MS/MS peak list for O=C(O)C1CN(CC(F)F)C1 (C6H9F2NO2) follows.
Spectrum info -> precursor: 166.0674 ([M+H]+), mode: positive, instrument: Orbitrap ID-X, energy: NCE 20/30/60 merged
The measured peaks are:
- Big peaks [> 30 %]: 94.046 [C3H6F2N+], 166.068 [C6H10F2NO2+], 55.018 [C3H3O+], 74.040 [C3H5FN+]
- Mid-size peaks [5–30 %]: 122.078 [C5H10F2N+], 47.029 [C2H4F+], 65.019 [C2H3F2+]
- Small peaks [≤ 5 %]: 41.038 [C3H5+], 73.028 [C3H5O2+], 148.057 [C6H8F2NO+], 54.034 [C3H4N+], 92.030 [C3H4F2N+]
